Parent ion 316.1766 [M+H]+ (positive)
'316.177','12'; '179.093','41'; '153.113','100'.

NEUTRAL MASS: 315.1695
FORMULA: C16H21N5O2
SMILES: CCOc1ccc(NC(=O)NCc2nccc(N(C)C)n2)cc1
INSTRUMENT: Orbitrap ID-X
COLLISION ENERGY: NCE 20%
